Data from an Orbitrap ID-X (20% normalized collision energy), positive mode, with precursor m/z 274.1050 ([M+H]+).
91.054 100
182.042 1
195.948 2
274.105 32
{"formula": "C13H14F3NO2", "precursor_ion": "C13H15F3NO2+", "fragments": "91.054 C7H7+", "groups": "carboxylic acid; tertiary amine; benzene ring; pyrrolidine; trifluoromethyl", "smiles": "O=C(O)C1CN(Cc2ccccc2)CC1C(F)(F)F"}
